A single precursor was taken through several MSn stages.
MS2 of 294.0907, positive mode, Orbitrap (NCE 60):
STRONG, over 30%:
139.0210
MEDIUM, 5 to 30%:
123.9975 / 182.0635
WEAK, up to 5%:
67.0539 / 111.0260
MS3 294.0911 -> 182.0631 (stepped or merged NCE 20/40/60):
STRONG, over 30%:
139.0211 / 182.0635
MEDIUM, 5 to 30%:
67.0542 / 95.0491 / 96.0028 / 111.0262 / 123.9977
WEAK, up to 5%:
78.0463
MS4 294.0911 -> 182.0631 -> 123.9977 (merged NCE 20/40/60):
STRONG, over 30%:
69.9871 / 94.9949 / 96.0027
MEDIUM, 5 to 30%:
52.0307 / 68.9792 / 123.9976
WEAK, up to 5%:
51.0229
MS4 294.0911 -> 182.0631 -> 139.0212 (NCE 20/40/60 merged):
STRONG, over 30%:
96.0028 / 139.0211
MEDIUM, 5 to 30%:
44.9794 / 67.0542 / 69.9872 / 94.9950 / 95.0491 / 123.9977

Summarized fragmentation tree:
C13H16N3O3S+ -(C4H4N2O2)-> C9H12NOS+ -(C3H8N)-> C6H4OS+
C13H16N3O3S+ -(C4H4N2O2)-> C9H12NOS+ -(C2H5N)-> C7H7OS+
{"adduct": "[M+H]+", "formula": "C13H15N3O3S", "smiles": "CCc1ccc(C(=O)NCCn2cnc(C(=O)O)c2)s1", "name": "1-{2-[(5-ethylthiophen-2-yl)formamido]ethyl}-1H-imidazole-4-carboxylic acid"}
